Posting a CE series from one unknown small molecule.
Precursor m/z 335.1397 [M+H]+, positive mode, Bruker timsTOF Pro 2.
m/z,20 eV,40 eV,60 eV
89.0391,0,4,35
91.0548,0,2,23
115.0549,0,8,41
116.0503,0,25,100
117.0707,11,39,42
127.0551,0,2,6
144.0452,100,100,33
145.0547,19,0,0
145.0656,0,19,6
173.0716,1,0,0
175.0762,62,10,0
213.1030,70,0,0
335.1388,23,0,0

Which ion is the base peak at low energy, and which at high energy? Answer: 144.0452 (C9H6NO+) and 116.0503 (C8H6N+), respectively.
Question: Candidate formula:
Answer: C20H18N2O3
Question: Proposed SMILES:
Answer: N#CCc1cccc(C(=O)N2CCCC2c2ccc3c(c2)OCO3)c1
